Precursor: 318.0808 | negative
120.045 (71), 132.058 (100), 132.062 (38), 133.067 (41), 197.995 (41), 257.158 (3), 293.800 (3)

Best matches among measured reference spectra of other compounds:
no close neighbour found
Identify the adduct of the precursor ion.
[M-H]-
Candidate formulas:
C14H11F2N5O2 (0.0 ppm), C16H17NO4S (+0.8 ppm), C9H14F5N5S (-2.9 ppm), C10H17ClF3N3O3 (-9.3 ppm); 57 CHNOPSFCl formulas within 10 ppm
What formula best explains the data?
C16H17NO4S
Main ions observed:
133.067 C9H9O-; 132.058 C9H8O-; 120.045 C7H6NO-
Going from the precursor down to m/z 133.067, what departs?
C7H7NO3S
Which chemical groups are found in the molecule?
phenol; aniline nitrogen; sulfonamide; benzene ring
Please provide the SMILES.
CC1Cc2cc(S(=O)(=O)N(C)c3cccc(O)c3)ccc2O1
MS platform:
Bruker timsTOF Pro 2
Which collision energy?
60 eV
CCS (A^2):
187.9
